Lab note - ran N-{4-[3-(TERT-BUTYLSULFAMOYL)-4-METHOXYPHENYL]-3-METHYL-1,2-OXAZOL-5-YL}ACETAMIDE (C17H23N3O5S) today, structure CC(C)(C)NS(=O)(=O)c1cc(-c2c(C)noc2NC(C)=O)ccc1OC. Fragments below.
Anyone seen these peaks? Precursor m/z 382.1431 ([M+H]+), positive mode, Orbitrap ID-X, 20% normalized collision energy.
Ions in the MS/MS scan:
132.081[5]
160.075[7]
161.083[5]
162.055[18]
176.071[6]
186.055[8]
187.063[7]
203.081[9]
204.089[8]
205.097[6]
216.033[7]
241.064[7]
267.043[100]
268.028[11]
284.070[13]
285.054[28]
323.106[37]
326.081[9]
327.064[10]
340.133[18]
